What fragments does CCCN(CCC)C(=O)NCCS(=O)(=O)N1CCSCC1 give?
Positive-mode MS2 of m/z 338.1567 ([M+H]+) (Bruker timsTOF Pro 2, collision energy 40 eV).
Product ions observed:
mz 86.0604 abund 611 C4H8NO+
mz 87.0551 abund 64
mz 102.1283 abund 48 C6H16N+
mz 104.0535 abund 27 C4H10NS+
mz 108.0120 abund 47 C2H6NO2S+
mz 128.1072 abund 854 C7H14NO+
mz 151.0167 abund 69 C3H7N2O3S+
mz 171.1493 abund 654 C9H19N2O+
mz 193.0649 abund 61 C6H13N2O3S+
mz 235.1115 abund 999 C9H19N2O3S+
mz 237.1070 abund 76
CCS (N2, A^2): 180.2
